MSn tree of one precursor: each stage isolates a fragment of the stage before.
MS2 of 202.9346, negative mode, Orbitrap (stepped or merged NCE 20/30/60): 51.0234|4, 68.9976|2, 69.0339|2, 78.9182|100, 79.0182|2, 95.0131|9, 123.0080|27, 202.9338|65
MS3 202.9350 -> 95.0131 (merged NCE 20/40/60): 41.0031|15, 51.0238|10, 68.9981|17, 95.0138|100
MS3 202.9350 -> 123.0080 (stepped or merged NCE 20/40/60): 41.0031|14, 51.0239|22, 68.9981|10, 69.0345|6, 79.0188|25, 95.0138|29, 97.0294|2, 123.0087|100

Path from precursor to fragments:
C6H4BrO3- -(CHBrO)-> C5H3O2-
C6H4BrO3- -(BrH)-> C6H3O3-
Adduct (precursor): [M-H]-
Chemical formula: C6H5BrO3
Which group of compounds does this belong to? Benzenoids / Phenols
Proposed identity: 2-bromobenzene-1,3,5-triol
Top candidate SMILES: Oc1cc(O)c(Br)c(O)c1
